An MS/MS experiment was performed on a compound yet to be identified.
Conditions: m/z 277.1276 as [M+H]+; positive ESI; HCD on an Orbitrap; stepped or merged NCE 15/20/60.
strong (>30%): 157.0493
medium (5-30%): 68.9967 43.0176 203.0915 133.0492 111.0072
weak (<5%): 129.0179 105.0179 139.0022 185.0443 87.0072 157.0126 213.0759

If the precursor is [M+H]+, then M = 277.1276 - 1.0073 = 276.1203 Da.
Filtering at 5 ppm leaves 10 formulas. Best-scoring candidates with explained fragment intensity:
C12H20O7 -2.1 ppm, 93%
C9H12N10O +2.8 ppm, 17%
C13H21FO3S +2.8 ppm, 27%
C9H20F3N2O2P -4.1 ppm, 18%
m/z 157.0493 is explained by C12H20O7 as C7H9O4+; no subformula of C13H21FO3S matches it.
Formula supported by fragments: C12H20O7, -2.1 ppm, RDBE 3.
Top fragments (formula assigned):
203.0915 C9H15O5+, loss of C3H6O2
157.0493 C7H9O4+, loss of C5H12O3
133.0492 C5H9O4+, loss of C7H12O3
129.0179 C5H5O4+, loss of C7H16O3
111.0072 C5H3O3+, loss of C7H18O4
68.9967 C3HO2+, loss of C9H20O5
43.0176 C2H3O+, loss of C10H18O6
Answer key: Triethyl (C12H20O7); SMILES C(=O)(OCC)C(O)(CC(=O)OCC)CC(=O)OCC
